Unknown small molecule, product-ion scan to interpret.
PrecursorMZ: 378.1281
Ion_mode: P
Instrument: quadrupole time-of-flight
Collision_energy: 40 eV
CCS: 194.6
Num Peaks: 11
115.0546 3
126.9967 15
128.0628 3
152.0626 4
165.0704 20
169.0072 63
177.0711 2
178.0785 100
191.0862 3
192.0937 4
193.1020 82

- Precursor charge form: [M+H]+
- Give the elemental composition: C21H19N3O2S
- Write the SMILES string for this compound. C1(c2cccc3ccccc23)=CCN(C(=O)c2csc(NC(C)=O)n2)CC1
- Structure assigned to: N-{4-[4-(naphthalen-1-yl)-1,2,3,6-tetrahydropyridine-1-carbonyl]-1,3-thiazol-2-yl}acetamide
